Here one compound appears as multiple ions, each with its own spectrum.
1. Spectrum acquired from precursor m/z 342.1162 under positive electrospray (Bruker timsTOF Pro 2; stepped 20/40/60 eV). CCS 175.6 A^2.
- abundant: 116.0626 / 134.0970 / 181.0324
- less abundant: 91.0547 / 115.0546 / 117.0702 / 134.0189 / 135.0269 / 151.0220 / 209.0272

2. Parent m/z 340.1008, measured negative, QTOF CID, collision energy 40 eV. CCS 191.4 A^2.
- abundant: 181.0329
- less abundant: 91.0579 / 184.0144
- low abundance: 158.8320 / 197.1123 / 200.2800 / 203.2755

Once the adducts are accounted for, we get 341.1089 from 342.1162 as [M+H]+, 341.1081 from 340.1008 as [M-H]-.
Formula	C19H19NO3S
Fragments	from the [M-H]- precursor, 181.0329 C9H9O2S-
Smiles	O=C(NC1(c2ccccc2)CC1)C1CCS(=O)(=O)c2ccccc21
Name	1,1-dioxo-N-(1-phenylcyclopropyl)-3,4-dihydro-2H-1lambda6-benzothiopyran-4-carboxamide
